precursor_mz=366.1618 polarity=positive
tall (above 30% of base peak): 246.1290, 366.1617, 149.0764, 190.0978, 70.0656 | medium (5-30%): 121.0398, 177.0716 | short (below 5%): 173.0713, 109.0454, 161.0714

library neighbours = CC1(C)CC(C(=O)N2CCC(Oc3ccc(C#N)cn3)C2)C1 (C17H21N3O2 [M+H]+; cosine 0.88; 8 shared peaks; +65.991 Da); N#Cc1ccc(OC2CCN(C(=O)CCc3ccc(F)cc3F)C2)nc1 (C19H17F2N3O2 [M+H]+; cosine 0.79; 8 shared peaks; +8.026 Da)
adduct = [M+H]+
formula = C21H20FN3O2
fragments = 246.1290 C15H17FNO+; 190.0978 C10H12N3O+; 149.0764 C10H10F+; 121.0398 C6H5N2O+; 70.0656 C4H8N+
rdbe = 13
smiles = N#Cc1ccc(OC2CCN(C(=O)C3CC(c4ccc(F)cc4)C3)C2)nc1
instrument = Bruker timsTOF Pro 2
collision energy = 20 eV
ccs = 198.1
